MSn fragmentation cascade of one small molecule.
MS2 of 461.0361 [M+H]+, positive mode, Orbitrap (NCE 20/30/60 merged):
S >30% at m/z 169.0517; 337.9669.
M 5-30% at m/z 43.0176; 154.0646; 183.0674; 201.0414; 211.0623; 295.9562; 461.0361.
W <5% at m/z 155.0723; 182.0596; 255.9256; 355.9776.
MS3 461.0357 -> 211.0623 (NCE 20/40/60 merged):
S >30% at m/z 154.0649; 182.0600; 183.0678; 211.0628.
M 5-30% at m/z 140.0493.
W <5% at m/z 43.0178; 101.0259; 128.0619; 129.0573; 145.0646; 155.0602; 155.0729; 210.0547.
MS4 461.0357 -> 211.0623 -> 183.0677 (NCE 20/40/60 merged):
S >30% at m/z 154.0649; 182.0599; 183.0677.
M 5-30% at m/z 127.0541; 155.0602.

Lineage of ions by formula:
C20H18IN2O3+ -(C7H9INO)-> C13H9NO2+ -(CO)-> C12H9NO+
1. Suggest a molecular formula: C20H17IN2O3
2. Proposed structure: C1(c2ccc(C)o2)Nc2ccc(I)cc2C(=O)N1c1ccc(OC)cc1
